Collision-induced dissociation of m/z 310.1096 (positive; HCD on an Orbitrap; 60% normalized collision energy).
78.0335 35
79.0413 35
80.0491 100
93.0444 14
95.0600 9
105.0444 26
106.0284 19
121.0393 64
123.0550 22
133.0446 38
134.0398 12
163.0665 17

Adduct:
[M+H]+
Empirical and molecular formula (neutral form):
C16H12FN5O
Which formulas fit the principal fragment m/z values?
163.0665 C9H8FN2+, 123.0550 C6H7N2O+, 121.0393 C6H5N2O+, 106.0284 C6H4NO+, 105.0444 C6H5N2+, 93.0444 C5H5N2+, 80.0491 C5H6N+, 78.0335 C5H4N+
SMILES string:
O=C(NN=Cc1cn[nH]c1-c1ccc(F)cc1)c1ccncc1
